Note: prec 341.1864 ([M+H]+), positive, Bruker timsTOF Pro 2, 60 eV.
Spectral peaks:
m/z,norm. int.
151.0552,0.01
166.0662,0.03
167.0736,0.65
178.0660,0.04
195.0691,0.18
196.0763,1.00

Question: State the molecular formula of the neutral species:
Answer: C20H24N2O3
Question: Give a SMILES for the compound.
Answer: O=C(NCC1(CCO)CCOC1)c1ccccc1Nc1ccccc1
Question: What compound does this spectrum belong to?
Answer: N-{[3-(2-hydroxyethyl)oxolan-3-yl]methyl}-2-(phenylamino)benzamide
